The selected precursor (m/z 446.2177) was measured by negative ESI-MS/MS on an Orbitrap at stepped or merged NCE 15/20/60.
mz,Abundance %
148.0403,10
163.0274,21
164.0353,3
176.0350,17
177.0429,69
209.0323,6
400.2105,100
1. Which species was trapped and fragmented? [M+HCOO]-
2. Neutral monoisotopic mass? 401.2202
3. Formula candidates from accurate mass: C13H29F2N7O5 (-0.8 ppm), C23H31NO5 (-1.8 ppm), C14H30F3N7OS (+2.6 ppm); 32 CHNOPSFCl formulas within 5 ppm
4. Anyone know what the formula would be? C23H31NO5
5. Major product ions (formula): 400.2105 C23H30NO5-; 177.0429 C9H7NO3-; 176.0350 C9H6NO3-; 163.0274 C8H5NO3-; 148.0403 C8H6NO2-
6. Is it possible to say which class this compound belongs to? Organoheterocyclic compounds > Isoindoles and derivatives > Isoindolines
7. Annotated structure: CC1CCC2C(C)(C)C(O)C(O)CC2(C)C12Cc1c(O)cc3c(c1O2)CNC3=O
8. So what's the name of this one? Chartarlactam J
9. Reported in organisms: Stachybotrys chartarum
